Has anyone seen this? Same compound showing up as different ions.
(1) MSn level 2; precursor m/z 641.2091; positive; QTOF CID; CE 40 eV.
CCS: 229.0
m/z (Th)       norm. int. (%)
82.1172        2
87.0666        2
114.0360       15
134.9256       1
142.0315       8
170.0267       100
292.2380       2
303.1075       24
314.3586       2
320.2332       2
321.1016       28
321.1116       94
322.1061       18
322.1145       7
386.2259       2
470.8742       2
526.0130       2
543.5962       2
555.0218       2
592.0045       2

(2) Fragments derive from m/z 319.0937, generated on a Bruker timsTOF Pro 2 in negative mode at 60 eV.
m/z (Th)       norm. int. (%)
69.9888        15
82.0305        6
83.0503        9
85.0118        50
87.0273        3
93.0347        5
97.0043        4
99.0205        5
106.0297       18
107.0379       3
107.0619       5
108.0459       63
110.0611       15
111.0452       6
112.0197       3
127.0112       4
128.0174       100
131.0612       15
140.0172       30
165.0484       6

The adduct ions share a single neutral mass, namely 320.1009 from 641.2091 as [2M+H]+; 320.1010 from 319.0937 as [M-H]-.
formula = C13H18F2N2O3S
fragments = from the [2M+H]+ precursor, 170.0267 C7H8NO2S+
smiles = Cc1sc(=O)n(CC(=O)NC2CCCC(F)(F)C2O)c1C
